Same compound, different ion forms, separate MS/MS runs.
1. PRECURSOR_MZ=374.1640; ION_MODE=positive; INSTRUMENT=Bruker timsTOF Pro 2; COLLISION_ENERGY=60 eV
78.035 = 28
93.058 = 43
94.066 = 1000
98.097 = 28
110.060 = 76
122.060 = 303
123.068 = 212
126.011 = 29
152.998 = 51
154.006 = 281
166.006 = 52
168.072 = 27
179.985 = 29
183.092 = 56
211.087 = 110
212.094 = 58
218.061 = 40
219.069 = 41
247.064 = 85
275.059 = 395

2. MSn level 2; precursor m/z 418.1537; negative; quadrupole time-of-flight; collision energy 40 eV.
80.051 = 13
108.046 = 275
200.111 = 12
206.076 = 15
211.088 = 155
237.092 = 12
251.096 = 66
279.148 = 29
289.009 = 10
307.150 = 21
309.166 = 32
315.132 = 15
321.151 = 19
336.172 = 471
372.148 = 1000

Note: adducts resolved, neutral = 373.1567 from 374.1640 as [M+H]+, 373.1555 from 418.1537 as [M+HCOO]-.
formula: C20H24ClN3O2
fragments: from the [M+H]+ precursor, 275.059 C14H12ClN2O2+; 211.087 C13H11N2O+; 154.006 C7H5ClNO+; 122.060 C7H8NO+; 94.066 C6H8N+
smiles: CC1CCCCN1C(=O)c1ccc(NCc2ccn(C)c(=O)c2)cc1Cl
